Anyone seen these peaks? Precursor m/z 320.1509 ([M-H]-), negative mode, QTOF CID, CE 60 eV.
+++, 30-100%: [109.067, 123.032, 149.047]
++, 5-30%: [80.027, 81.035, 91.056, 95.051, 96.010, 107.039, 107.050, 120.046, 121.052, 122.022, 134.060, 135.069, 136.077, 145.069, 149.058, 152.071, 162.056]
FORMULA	C17H23NO5
SMILES	CCCc1occc1C(=O)NC1CCOC2(C1)CC(C(=O)O)C2
